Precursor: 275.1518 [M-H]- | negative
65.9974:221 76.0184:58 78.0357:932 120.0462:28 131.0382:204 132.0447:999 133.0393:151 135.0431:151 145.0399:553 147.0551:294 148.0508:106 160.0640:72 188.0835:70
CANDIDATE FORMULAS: C14H20N4O2 (+1.6 ppm), C11H21FN4O3 (-2.5 ppm), C14H28OS2 (+3.3 ppm), C13H25ClN2O2 (-5.0 ppm); 8 CHNOPSFCl formulas within 10 ppm
FORMULA: C14H20N4O2
FRAGMENTS: 188.0835 C10H10N3O-; 160.0640 C9H8N2O-; 148.0508 C7H6N3O-; 147.0551 C8H7N2O-; 145.0399 C8H5N2O-; 133.0393 C7H5N2O-; 132.0447 C8H6NO-
SMILES: CCc1nn(CCCNC(C)=O)c(=O)c(C#N)c1CC
INSTRUMENT: Bruker timsTOF Pro 2
COLLISION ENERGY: 60 eV
CCS: 169.2
